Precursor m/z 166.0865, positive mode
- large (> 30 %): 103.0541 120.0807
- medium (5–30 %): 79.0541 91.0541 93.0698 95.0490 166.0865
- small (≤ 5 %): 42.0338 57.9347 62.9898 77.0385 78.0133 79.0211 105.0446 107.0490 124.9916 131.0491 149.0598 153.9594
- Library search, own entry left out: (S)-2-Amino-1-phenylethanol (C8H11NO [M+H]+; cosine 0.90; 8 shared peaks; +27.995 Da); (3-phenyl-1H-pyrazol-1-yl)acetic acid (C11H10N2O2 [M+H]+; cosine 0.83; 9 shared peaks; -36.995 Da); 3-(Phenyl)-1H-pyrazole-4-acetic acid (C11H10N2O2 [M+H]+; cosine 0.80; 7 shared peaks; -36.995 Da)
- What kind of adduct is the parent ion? [M+H]+
- Monoisotopic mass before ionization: 165.0790
- Candidate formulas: C9H11NO2 (+1.5 ppm)
- What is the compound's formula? C9H11NO2
- Note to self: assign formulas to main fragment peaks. 131.0491 C9H7O+, 120.0807 C8H10N+, 103.0541 C8H7+, 93.0698 C7H9+, 91.0541 C7H7+, 79.0541 C6H7+
- Detected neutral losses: CH2O2 (formic acid (or H2O + CO)) to 120.0807, C2H5NO2 (glycine) to 91.0541
- Telltale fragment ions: 120.0807 = phenylalanine immonium; 91.0541 = benzyl/tropylium; 77.0385 = phenyl
- Name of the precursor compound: phenylalanine
- Report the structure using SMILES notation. NC(Cc1ccccc1)C(=O)O
- Reported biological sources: Caenorhabditis elegans, Escherichia coli, Atractylodes lancea and 26 more
- MS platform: Orbitrap ID-X
- CE: stepped or merged NCE 15/20/60
